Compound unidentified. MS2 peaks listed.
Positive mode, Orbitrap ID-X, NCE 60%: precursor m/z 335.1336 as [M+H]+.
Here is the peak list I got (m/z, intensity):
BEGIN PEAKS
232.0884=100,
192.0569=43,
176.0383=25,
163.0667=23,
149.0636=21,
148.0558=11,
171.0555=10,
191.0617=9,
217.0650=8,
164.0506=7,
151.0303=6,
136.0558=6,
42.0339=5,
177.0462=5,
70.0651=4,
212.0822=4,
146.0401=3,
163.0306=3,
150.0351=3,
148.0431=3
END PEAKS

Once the [M+H]+ adduct is accounted for, M = 335.1336 - 1.0073 = 334.1263 Da.
The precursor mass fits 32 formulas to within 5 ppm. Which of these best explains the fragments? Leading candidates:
C16H19FN4OS -0.1 ppm, 97%
C8H21ClF2N8S -1.0 ppm, 80%
C18H23ClN2S -2.2 ppm, 39%
C13H17F3N4O3 +3.1 ppm, 29%
C18H20ClFN2O +4.5 ppm, 48%
Looks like C16H19FN4OS is the answer: fragments fit, -0.1 ppm, RDBE 9.
Major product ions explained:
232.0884 C12H11FN3O+, loss of C4H9NS
191.0617 C10H8FN2O+, loss of C6H12N2S
176.0383 C9H5FN2O+, loss of C7H15N2S
171.0555 C10H7N2O+, loss of C6H13FN2S
164.0506 C9H7FNO+, loss of C7H13N3S
163.0667 C9H8FN2+, loss of C7H12N2OS
151.0303 C7H4FN2O+, loss of C9H16N2S
Assign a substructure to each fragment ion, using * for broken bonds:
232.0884 *C(=O)Nc1ccc(-n2nc(C)cc2C)c(F)c1
All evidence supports C16H19FN4OS with the connectivity Cc1cc(C)n(-c2ccc(NC(=O)N3CCSCC3)cc2F)n1.
